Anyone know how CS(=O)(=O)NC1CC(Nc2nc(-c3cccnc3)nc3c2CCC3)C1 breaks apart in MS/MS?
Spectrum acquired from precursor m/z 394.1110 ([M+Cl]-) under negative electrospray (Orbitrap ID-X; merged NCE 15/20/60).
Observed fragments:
358.1342 (rel. 100)[C17H20N5O2S-] 211.0991 (rel. 96)[C12H11N4-] 394.1111 (rel. 64) 93.9965 (rel. 14)[CH4NO2S-] 209.0832 (rel. 6)[C12H9N4-] 146.0282 (rel. 6)[C5H8NO2S-] 44.9979 (rel. 6) 107.0612 (rel. 4)
